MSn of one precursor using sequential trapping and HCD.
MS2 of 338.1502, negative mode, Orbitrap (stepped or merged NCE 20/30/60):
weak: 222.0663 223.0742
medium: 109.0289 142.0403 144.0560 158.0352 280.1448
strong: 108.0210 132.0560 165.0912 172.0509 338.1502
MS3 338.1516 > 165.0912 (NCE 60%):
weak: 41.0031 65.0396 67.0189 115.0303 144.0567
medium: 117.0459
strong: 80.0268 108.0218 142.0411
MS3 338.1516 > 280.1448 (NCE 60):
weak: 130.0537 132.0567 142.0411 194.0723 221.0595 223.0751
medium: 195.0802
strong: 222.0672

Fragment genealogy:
C19H20N3O3- -(C9H7N3O)-> C10H13O2-
C19H20N3O3- -(C2H2O2)-> C17H18N3O-
Adduct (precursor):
[M-H]-
What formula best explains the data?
C19H21N3O3
Compound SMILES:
c1(NC(=O)COc2cccc(OCCCC)c2)nc2ccccc2[nH]1
Common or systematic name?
N-(1H-benzimidazol-2-yl)-2-(3-butoxyphenoxy)acetamide
